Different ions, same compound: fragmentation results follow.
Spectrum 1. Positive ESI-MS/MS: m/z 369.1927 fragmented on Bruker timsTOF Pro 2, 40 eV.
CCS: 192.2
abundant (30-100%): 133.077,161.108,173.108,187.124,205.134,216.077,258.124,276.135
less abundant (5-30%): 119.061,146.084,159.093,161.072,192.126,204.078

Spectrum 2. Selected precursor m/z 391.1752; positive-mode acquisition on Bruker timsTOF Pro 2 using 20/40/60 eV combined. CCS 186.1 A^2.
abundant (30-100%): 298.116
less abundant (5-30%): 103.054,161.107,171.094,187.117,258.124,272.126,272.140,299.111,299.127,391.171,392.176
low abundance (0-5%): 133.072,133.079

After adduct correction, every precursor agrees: 368.1854 from 369.1927 as [M+H]+, 368.1860 from 391.1752 as [M+Na]+.
1. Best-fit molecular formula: C20H24N4O3
2. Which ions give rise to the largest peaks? from the [M+H]+ precursor, 276.135 C14H18N3O3+; 258.124 C14H16N3O2+; 187.124 C12H15N2+; 173.108 C11H13N2+; 133.077 C8H9N2+
3. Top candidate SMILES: c1cccc(NC(=O)NC(=O)CNc2ccccc2N2CCC(O)CC2)c1
